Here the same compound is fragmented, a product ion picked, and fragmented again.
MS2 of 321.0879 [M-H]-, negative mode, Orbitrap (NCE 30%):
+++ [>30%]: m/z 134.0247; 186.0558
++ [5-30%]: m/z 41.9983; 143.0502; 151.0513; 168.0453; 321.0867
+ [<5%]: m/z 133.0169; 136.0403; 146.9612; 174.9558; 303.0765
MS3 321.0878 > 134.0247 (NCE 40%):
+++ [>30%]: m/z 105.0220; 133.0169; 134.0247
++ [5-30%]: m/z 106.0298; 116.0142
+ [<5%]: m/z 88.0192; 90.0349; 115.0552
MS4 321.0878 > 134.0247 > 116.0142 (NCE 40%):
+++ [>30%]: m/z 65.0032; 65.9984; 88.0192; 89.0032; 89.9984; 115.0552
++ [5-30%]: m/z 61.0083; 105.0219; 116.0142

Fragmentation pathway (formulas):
C18H13N2O4- -(C11H9NO2)-> C7H4NO2- -(H2O)-> C7H2NO-
formula: C18H14N2O4
smiles: O=C(NN=Cc1ccc(O)c(O)c1)c1cc2ccccc2cc1O
name: Dynasore
